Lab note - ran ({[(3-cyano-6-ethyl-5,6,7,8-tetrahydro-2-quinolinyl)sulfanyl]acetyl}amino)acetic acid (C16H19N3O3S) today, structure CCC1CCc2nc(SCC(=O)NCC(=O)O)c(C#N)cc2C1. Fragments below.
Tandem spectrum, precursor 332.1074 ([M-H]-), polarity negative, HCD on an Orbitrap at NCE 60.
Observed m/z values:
46.9955 = 11 "CH3S-", 74.0241 = 18 "C2H4NO2-", 90.9852 = 100, 185.1073 = 13 "C12H13N2-", 201.1025 = 12
217.0793 = 38 "C12H13N2S-", 231.0950 = 33 "C13H15N2S-", 240.1133 = 9
